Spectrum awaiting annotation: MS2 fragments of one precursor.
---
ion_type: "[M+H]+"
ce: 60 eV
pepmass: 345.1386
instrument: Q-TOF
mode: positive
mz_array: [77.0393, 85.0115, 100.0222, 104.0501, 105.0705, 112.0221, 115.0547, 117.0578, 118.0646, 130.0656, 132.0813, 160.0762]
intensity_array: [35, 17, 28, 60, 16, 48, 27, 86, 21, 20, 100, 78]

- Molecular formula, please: C17H20N4O2S
- State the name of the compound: 3-methyl-3-[(4-methyl-1,3-thiazol-5-yl)methyl]-1-(5-oxo-1-phenylpyrrolidin-3-yl)urea
- Suggested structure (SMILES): Cc1ncsc1CN(C)C(=O)NC1CC(=O)N(c2ccccc2)C1
